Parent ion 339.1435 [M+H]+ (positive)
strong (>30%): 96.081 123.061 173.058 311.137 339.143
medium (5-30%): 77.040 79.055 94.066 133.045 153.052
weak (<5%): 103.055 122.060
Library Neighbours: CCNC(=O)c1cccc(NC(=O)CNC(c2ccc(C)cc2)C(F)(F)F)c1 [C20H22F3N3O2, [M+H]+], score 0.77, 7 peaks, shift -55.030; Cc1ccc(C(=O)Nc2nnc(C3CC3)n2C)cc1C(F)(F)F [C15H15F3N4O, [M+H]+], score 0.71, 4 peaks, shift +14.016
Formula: C16H17F3N4O
Fragments: 173.058 C9H8F3+, 133.045 C9H6F+, 103.055 C8H7+
Smiles: Cc1cccc(C(NC(=O)C2CCc3[nH]nnc3C2)C(F)(F)F)c1
Name: N-[2,2,2-trifluoro-1-(3-methylphenyl)ethyl]-4,5,6,7-tetrahydro-1H-1,2,3-benzotriazole-5-carboxamide
Instrument: Bruker timsTOF Pro 2
Collision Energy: 20/40/60 eV combined
Ccs: 182.9
